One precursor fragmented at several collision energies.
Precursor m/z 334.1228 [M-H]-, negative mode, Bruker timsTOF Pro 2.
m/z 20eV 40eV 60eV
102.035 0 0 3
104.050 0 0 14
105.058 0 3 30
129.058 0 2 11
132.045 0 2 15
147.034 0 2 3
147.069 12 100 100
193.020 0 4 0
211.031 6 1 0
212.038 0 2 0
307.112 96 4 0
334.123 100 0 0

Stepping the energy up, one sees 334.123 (C16H20N3O3S-) lose its lead to 147.069 (C9H9NO-).
1. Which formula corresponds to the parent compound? C16H21N3O3S
2. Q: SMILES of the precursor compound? CC(=O)Nc1cc(S(=O)(=O)N(C)C(C)(C#N)C2CC2)ccc1C
